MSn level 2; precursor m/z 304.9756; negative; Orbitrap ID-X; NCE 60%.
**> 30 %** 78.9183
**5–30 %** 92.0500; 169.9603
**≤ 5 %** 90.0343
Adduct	[M-H]-
Formula	C13H11BrN2S
Diagnostic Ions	78.9183 = bromide
Groups	aniline nitrogen; benzene ring; aryl bromide
Smiles	c1ccc(NC(=S)Nc2ccccc2Br)cc1
